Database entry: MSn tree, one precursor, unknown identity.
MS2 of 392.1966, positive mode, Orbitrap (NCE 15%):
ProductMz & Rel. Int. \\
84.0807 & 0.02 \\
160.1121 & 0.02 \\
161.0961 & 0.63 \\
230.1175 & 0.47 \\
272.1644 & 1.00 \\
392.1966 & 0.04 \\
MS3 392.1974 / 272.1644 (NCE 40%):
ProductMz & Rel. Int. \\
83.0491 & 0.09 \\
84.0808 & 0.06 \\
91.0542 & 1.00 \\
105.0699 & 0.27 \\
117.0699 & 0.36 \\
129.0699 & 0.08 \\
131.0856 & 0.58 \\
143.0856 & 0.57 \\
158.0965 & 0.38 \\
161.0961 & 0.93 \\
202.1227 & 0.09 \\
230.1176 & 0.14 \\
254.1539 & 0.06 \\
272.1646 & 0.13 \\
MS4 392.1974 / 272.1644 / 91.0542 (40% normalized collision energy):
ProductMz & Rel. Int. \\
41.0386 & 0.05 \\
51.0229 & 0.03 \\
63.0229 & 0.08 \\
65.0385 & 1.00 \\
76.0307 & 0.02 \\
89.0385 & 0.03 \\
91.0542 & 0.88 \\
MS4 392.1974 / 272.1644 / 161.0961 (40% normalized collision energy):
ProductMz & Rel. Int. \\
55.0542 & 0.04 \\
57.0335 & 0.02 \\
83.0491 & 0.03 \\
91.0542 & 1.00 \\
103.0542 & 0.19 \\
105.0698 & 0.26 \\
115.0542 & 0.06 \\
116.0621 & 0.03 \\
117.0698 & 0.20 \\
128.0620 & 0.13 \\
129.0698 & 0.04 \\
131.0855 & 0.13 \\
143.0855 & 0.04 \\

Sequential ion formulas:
C23H26N3O3+, minus C6H4N2O gives C17H22NO2+, minus C10H15NO2 gives C7H7+
C23H26N3O3+, minus C6H4N2O gives C17H22NO2+, minus C6H9NO gives C11H13O+
Adduct	[M+H]+
Formula	C23H25N3O3
Smiles	N#Cc1cccnc1OC1CCN(C(=O)C2(c3ccccc3)CCOCC2)CC1
